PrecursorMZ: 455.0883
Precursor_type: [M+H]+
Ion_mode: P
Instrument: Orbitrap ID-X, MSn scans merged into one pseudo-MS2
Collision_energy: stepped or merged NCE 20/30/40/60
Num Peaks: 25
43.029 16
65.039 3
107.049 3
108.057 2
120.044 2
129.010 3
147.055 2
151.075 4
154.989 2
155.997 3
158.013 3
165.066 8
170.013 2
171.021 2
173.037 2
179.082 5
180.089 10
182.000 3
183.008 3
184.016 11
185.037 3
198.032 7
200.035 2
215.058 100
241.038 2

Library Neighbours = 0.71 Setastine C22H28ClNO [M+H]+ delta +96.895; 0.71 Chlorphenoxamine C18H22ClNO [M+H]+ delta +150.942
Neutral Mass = 454.0811
Formula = C19H20Cl2N4O5
Smiles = COc1cc(C=NNC(=O)NN=Cc2cc(Cl)c(OC)c(OC)c2)cc(Cl)c1OC
